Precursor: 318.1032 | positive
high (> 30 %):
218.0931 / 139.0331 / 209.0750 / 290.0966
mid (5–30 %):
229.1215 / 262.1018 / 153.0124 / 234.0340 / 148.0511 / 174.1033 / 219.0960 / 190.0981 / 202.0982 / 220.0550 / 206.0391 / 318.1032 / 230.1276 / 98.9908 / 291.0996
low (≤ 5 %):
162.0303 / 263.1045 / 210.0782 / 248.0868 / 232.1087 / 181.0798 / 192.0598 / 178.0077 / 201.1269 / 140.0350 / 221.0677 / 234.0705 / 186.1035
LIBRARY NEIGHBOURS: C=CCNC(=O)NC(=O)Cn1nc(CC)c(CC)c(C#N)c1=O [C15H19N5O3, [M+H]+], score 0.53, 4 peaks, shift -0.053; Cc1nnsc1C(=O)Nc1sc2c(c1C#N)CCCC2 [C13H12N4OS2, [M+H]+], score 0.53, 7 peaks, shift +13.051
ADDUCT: [M+H]+
FORMULA: C14H15N5O2S
FRAGMENTS: 218.0931 C11H12N3O2+, 206.0391 C9H8N3OS+, 202.0982 C11H12N3O+, 190.0981 C10H12N3O+, 174.1033 C10H12N3+, 162.0303 C7H4N3O2+, 148.0511 C7H6N3O+
SMILES: Cc1nnsc1C(=O)N1CC(C)(C)C(=O)Nc2ccncc21
INSTRUMENT: Bruker timsTOF Pro 2
COLLISION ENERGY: 20 eV
CCS: 178.1
